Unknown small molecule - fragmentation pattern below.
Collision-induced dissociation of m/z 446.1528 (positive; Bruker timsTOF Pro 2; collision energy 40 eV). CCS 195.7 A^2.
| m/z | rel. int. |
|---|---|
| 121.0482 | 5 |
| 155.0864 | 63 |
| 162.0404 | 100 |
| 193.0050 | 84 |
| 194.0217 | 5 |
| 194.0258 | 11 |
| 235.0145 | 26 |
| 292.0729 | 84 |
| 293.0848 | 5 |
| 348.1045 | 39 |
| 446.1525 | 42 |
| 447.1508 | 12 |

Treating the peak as [M+Na]+ leaves a neutral of 446.1528 - 22.9892 = 423.1636 Da.
Even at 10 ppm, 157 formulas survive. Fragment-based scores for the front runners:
C13H26FN9O2S2 +0.2 ppm, 91%
C18H20F3N7O2 +1.2 ppm, 78%
C23H25N3O3S +4.5 ppm, 97%
Final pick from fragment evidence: C23H25N3O3S, at +4.5 ppm, RDBE 13.
Reading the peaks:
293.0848 C16H16NNaOS+, loss of C7H9N2O2
292.0729 C11H15N3NaO3S+, loss of C12H10
235.0145 C8H8N2NaO3S+, loss of C15H17N
194.0258 C9H8NO2S+, loss of C14H17N2NaO
162.0404 C6H7N2NaO2+, loss of C17H18NOS
Final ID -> Cc1cc(NC(=O)CSCC(=O)N(C2CC2)C(C)c2cccc3ccccc23)no1 | C23H25N3O3S
